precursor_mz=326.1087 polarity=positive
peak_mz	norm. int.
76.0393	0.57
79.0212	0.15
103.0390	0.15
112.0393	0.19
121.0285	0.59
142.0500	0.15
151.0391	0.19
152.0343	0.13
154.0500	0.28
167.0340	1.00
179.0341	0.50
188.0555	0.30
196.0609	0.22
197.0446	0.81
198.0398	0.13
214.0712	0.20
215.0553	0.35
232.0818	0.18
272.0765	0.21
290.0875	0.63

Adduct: [M+H]+. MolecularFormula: C11H19NO10. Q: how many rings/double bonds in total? 3. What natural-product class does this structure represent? Carbohydrates / Aminosugars and aminoglycosides / Aminosugars. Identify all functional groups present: carboxylic acid; amide; alcohol. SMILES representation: O=C(CO)NC1C(O)CC(O)(C(=O)O)OC1C(O)C(O)CO. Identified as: 3,5-Dideoxy-5-((Hydroxyacetyl)amino)-D-glycero-D-galacto-2-nonulosonic Acid. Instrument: Orbitrap ID-X. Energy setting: 20% (normalized).
